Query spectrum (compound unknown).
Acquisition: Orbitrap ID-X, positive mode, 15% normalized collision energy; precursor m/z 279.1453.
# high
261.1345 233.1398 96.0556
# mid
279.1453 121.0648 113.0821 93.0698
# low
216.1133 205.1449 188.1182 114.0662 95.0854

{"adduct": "[M+H]+", "fragments": "261.1345 C13H17N4O2+, 233.1398 C12H17N4O+, 121.0648 C8H9O+, 113.0821 C4H9N4+, 96.0556 C4H6N3+, 93.0698 C7H9+", "formula": "C13H18N4O3", "rdbe": "7", "smiles": "Cn1ncc(CNC(=O)C2(C(=O)O)CC3(CCC3)C2)n1"}
